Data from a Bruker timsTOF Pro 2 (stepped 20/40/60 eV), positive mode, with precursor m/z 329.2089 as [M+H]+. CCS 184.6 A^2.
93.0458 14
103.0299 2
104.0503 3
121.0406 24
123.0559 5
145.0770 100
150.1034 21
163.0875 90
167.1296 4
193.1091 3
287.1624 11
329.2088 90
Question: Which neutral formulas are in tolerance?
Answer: C17H24N6O (+1.4 ppm), C22H26F2 (+4.2 ppm), C16H28N2O5 (+5.5 ppm), C11H29ClN6O3 (+8.1 ppm); 25 CHNOPSFCl formulas within 10 ppm
Question: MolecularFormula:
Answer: C17H24N6O
Question: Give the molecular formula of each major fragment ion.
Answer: 163.0875 C9H11N2O+, 145.0770 C9H9N2+, 121.0406 C6H5N2O+
Question: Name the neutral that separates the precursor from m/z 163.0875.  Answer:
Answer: C8H14N4
Question: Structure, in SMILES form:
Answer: CCc1nc2n(n1)CCCC2NC(=O)c1cccnc1NC(C)C
Question: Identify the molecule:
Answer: N-{2-ethyl-5H,6H,7H,8H-[1,2,4]triazolo[1,5-a]pyridin-8-yl}-2-[(propan-2-yl)amino]pyridine-3-carboxamide
